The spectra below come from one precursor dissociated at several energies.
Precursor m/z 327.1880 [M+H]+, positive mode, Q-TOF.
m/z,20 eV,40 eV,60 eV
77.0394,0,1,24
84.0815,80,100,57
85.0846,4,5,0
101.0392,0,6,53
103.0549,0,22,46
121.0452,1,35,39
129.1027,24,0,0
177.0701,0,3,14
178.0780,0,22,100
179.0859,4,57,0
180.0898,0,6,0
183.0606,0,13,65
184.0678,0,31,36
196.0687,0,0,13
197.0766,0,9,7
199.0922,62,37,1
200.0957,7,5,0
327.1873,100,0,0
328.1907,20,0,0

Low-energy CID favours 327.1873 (C20H24FN2O+), whereas high-energy CID favours 178.0780 (C14H10+).
1. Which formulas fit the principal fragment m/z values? 199.0922 C14H12F+; 196.0687 C14H9F+; 179.0859 C14H11+; 178.0780 C14H10+; 177.0701 C14H9+; 129.1027 C6H13N2O+; 121.0452 C8H6F+; 84.0815 C5H10N+
2. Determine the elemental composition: C20H23FN2O
3. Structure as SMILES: CN(CC(=O)NC(Cc1ccccc1)c1ccccc1F)C1CC1
